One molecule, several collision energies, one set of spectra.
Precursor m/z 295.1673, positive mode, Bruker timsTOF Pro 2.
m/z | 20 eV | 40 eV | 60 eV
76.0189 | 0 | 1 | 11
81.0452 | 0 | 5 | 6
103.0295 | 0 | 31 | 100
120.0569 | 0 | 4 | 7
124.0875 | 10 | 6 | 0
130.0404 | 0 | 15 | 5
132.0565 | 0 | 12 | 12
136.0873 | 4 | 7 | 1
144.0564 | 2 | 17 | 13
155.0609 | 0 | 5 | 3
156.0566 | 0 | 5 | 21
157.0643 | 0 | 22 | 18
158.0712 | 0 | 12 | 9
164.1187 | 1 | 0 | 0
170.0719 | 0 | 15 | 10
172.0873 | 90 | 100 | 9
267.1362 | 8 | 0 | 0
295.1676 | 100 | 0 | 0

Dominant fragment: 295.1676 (C16H19N6+) at low energy, 103.0295 (C6H3N2+) at high energy.
What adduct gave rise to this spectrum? [M+H]+. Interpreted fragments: 172.0873 C10H10N3+, 170.0719 C10H8N3+, 158.0712 C9H8N3+, 157.0643 C9H7N3+, 156.0566 C9H6N3+, 144.0564 C8H6N3+, 132.0565 C7H6N3+, 130.0404 C7H4N3+. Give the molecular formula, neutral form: C16H18N6. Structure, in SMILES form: CN(Cc1ncccn1)C1CCN(c2ccc(C#N)cn2)C1. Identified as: 6-(3-{methyl[(pyrimidin-2-yl)methyl]amino}pyrrolidin-1-yl)pyridine-3-carbonitrile.
